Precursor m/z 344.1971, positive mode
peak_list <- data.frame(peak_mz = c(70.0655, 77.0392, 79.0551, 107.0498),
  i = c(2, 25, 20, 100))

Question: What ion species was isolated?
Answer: [M+H]+
Question: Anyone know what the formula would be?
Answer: C19H25N3O3
Question: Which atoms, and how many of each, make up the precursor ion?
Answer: C19H26N3O3+
Question: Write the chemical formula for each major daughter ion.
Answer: 107.0498 C7H7O+, 79.0551 C6H7+, 77.0392 C6H5+
Question: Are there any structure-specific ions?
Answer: 77.0392 = phenyl
Question: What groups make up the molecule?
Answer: lactam, urea, benzene ring
Question: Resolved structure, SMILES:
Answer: N1(C(=O)NCc2ccccc2OC2CCCC2)CC(=O)N(C2CC2)C1
Question: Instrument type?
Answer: Bruker timsTOF Pro 2
Question: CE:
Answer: 60 eV
Question: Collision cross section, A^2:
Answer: 281.5
